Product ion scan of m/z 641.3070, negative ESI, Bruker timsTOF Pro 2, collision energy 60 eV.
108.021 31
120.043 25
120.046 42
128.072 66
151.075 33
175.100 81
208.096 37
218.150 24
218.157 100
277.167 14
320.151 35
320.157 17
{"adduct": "[2M-H]-", "neutral_mass": "321.1576", "formula": "C17H23NO5", "fragments": "320.151 C17H22NO5-, 218.157 C14H20NO-, 151.075 C9H11O2-, 128.072 C6H10NO2-, 120.046 C7H6NO-, 108.021 C6H4O2-", "groups": "carboxylic acid, amide, benzene ring, piperidine", "smiles": "CCCOc1ccc(OCC(=O)N2CCCC(C(=O)O)C2)cc1"}
